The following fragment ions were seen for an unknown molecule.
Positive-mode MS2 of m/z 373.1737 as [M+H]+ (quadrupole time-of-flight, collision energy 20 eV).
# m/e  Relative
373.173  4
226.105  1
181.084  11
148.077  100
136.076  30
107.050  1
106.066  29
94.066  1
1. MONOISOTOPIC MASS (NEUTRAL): 372.1649
2. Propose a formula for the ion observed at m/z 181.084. C11H11F2+
3. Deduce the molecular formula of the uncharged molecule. C21H22F2N2O2
4. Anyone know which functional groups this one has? amide; benzene ring; aryl fluoride
5. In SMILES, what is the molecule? CC(=O)Nc1ccc(CNC(=O)C2(c3cc(F)cc(F)c3)CCCC2)cc1
